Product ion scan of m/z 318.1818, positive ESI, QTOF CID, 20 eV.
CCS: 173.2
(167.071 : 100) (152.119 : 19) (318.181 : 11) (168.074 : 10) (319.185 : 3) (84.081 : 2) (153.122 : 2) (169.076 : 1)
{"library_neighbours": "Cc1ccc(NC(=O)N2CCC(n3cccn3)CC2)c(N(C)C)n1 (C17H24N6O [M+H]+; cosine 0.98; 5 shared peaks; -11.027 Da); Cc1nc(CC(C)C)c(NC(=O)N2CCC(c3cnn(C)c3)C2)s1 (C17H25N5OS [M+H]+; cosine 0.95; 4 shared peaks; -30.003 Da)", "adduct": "[M+H]+", "formula": "C17H23N3O3", "diagnostic_ions": "84.081 = tetrahydropyridinium (piperidine type)", "rdbe": "8", "name": "methyl 3-methyl-5-{1-[4-(1H-pyrazol-1-yl)piperidin-1-yl]ethyl}furan-2-carboxylate", "smiles": "C1CN(C(C)c2cc(C)c(C(=O)OC)o2)CCC1n1cccn1"}
